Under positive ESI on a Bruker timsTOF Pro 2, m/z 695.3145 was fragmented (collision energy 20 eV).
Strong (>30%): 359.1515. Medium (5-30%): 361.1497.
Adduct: [2M+Na]+
Formula: C16H24N4O2S
Fragments: 359.1515 C16H24N4NaO2S+
